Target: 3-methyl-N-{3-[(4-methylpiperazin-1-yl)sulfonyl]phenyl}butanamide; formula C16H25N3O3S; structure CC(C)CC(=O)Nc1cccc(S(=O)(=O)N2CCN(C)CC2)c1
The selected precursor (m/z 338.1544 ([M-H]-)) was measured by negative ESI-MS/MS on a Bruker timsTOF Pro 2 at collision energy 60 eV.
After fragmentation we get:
major, 30-100% | 90.036 91.043 175.101
moderate, 5-30% | 118.029
CCS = 182.2
